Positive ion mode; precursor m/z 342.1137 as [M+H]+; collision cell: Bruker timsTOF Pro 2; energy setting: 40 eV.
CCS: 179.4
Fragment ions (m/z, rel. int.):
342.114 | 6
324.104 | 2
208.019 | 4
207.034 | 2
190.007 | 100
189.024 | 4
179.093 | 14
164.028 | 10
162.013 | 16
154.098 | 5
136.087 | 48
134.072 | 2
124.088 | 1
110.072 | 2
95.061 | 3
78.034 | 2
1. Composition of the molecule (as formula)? C15H15N7OS
2. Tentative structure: Cc1nnc2n1CC(NC(=O)c1csc(-c3ncccn3)n1)CC2
